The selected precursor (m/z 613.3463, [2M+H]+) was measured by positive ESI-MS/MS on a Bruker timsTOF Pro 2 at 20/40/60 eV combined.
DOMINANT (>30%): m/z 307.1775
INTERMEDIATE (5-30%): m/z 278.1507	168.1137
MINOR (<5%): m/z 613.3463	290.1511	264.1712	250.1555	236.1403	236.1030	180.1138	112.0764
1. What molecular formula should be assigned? C15H22N4O3
2. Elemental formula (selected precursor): C30H45N8O6+
3. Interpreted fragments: 307.1775 C15H23N4O3+; 278.1507 C14H20N3O3+; 168.1137 C8H14N3O+; 112.0764 C6H10NO+
4. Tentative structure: CC1CC(=O)NCC1C(=O)N1CCC(Cc2ncon2)CC1
